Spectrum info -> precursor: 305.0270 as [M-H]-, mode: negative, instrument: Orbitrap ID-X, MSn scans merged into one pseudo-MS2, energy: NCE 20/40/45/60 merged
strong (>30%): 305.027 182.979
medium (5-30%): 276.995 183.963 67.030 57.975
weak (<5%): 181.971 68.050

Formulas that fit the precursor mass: C13H11ClN4OS (+0.2 ppm), C6H10F4N6S2 (-0.6 ppm), C11H13ClFN2O3P (+2.1 ppm), C11H7FN6O2S (+2.5 ppm); 38 CHNOPSFCl formulas within 5 ppm
What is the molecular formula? C13H11ClN4OS
Proposed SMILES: CCn1nccc1C(=O)Nc1nc2c(Cl)cccc2s1
